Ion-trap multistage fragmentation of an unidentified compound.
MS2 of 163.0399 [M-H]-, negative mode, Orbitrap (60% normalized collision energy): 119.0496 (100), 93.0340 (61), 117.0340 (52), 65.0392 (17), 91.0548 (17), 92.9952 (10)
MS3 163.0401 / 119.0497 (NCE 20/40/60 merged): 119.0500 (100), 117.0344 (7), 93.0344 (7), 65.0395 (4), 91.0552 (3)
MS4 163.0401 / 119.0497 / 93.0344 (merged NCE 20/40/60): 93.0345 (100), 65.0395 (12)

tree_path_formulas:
C9H7O3-, minus CO2 gives C8H7O-, minus C2H2 gives C6H5O-
Q: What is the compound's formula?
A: C9H8O3
Q: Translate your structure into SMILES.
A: O=C(O)C1Cc2ccccc2O1
